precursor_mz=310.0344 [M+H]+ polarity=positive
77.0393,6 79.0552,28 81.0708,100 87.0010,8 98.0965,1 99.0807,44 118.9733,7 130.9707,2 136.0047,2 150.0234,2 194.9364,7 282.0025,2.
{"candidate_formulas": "C8H10F2N5O2PS (+3.3 ppm), C11H16ClNO3S2 (+3.6 ppm), C10H13Cl2N3O4 (-3.8 ppm), C9H4FN7O5 (+4.3 ppm), C10H11ClF2N3O2P (+8.3 ppm); 72 CHNOPSFCl formulas within 10 ppm", "formula": "C11H16ClNO3S2", "fragments": "118.9733 C4H4ClS+; 99.0807 C6H11O+; 81.0708 C6H9+; 79.0552 C6H7+", "groups": "sulfonamide; thiophene; aryl chloride", "smiles": "Cc1cc(S(=O)(=O)NC2CCCOCC2)sc1Cl", "name": "5-chloro-4-methyl-N-(oxepan-4-yl)thiophene-2-sulfonamide", "instrument": "Bruker timsTOF Pro 2", "collision_energy": "stepped 20/40/60 eV"}
